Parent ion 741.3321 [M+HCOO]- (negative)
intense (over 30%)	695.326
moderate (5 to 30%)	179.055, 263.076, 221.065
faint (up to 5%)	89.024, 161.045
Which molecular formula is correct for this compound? C35H52O14. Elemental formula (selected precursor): C36H53O16-. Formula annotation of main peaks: 695.326 C35H51O14-, 263.076 C10H15O8-, 221.065 C8H13O7-, 179.055 C6H11O6-, 161.045 C6H9O5-, 89.024 C3H5O3-. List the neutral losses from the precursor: CH2O2 (formic acid from the adduct) to 695.326. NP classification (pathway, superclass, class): Terpenoids; Steroids. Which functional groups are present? lactone; alcohol; glycoside; steroid-type tetracycle. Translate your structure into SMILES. C(O)C1OC(OC2C(OC3CCC4(C)C(=CCC5C4CCC4(C)C(C6=CC(=O)OC6)CCC54O)C3)OC(CO)C(O)C2O)C(O)C(O)C1O. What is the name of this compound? Xysmalorin. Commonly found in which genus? Xysmalobium. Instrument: Orbitrap ID-X. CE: 15% (normalized).
